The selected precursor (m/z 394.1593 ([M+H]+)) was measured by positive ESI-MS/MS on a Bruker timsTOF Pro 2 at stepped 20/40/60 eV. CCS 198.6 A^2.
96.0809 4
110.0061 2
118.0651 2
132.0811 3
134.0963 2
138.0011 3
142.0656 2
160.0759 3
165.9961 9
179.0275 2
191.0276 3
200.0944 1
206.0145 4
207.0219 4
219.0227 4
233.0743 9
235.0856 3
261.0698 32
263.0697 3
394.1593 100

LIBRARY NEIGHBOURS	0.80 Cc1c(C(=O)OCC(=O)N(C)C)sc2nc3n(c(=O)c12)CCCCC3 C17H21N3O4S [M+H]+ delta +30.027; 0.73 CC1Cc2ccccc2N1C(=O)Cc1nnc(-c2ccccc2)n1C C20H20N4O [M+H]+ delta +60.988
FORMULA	C22H23N3O2S
SMILES	Cc1c(C(=O)N2c3ccccc3CC2C)sc2nc3n(c(=O)c12)CCCCC3
